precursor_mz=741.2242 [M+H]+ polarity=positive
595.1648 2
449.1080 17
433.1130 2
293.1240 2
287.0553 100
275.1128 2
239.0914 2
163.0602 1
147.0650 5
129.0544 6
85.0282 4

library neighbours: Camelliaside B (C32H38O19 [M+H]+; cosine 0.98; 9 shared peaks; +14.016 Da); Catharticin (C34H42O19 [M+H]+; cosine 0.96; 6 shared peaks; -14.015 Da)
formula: C33H40O19
fragments: 449.1080 C21H21O11+; 287.0553 C15H11O6+; 147.0650 C6H11O4+; 129.0544 C6H9O3+; 85.0282 C4H5O2+
np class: Shikimates and Phenylpropanoids / Flavonoids
groups: phenol, alcohol, glycoside, benzene ring
smiles: c1c(O)cc2oc(-c3ccc(O)cc3)c(OC3OC(COC4OC(C)C(O)C(O)C4O)C(O)C(O)C3OC3OC(C)C(O)C(O)C3O)c(=O)c2c1O
name: Clitorin
instrument: Orbitrap ID-X
collision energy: NCE 15%
